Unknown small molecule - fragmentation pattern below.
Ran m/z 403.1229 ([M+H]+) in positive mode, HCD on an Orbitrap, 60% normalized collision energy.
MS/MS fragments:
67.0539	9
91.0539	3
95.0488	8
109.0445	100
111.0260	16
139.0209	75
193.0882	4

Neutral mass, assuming [M+H]+: 403.1229 - 1.0073 = 402.1156 Da.
Exam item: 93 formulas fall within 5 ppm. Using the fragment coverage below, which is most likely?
C15H23F4N2O2PS +0.6 ppm, 100%
C19H19FN4O3S -1.4 ppm, 100%
C14H19F5N4O2S +1.8 ppm, 100%
C19H19FN4O3S and C14H19F5N4O2S explain the fragments about equally well. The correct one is C19H19FN4O3S (-1.4 ppm, RDBE 12).
Taking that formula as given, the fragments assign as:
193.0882 C9H10FN4+, loss of C10H10O3S
139.0209 C7H7OS+, loss of C12H13FN4O2
111.0260 C6H7S+, loss of C13H13FN4O3
109.0445 C7H6F+, loss of C12H14N4O3S; fluorobenzyl
Q: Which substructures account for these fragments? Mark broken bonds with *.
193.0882 *Nc1ncn(Cc2cccc(F)c2)n1
109.0445 *Cc1cccc(F)c1
Compound: Cc1ccc(S(=O)(=O)CCC(=O)Nc2ncn(Cc3cccc(F)c3)n2)cc1; Formula: C19H19FN4O3S
